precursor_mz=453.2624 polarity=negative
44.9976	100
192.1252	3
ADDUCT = [M+HCOO]-
NEUTRAL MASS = 408.2638
CANDIDATE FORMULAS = C21H41ClO5 (-0.1 ppm), C25H35F3O (+0.5 ppm), C23H32N6O (+1.1 ppm), C28H34F2 (+3.3 ppm), C22H37ClN4O (-3.4 ppm); 24 CHNOPSFCl formulas within 5 ppm
FORMULA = C23H32N6O
FRAGMENTS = 192.1252 C9H14N5-
GROUPS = amide, tertiary amine, benzene ring, piperidine, piperazine, pyrimidine
SMILES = C(C)(NC(=O)C1CCN(c2cncnc2N2CCN(C)CC2)CC1)c1ccccc1
NAME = 1-[4-(4-methylpiperazin-1-yl)pyrimidin-5-yl]-N-(1-phenylethyl)piperidine-4-carboxamide
INSTRUMENT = Orbitrap ID-X
COLLISION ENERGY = NCE 60%
